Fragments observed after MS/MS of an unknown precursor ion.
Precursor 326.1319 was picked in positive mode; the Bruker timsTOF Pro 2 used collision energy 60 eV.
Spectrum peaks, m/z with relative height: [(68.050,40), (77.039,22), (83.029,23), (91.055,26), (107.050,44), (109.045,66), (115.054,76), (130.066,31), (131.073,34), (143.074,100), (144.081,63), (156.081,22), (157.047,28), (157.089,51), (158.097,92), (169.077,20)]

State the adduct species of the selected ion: [M+H]+
Diagnostic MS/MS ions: 91.055 = benzyl/tropylium, 77.039 = phenyl
Empirical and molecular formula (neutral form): C15H17F2N3O3
Equivalents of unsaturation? 8
Inferred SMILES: Cc1noc(C)c1CNC(=O)NCc1cccc(OC(F)F)c1
Molecule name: 1-{[3-(difluoromethoxy)phenyl]methyl}-3-[(3,5-dimethyl-1,2-oxazol-4-yl)methyl]urea
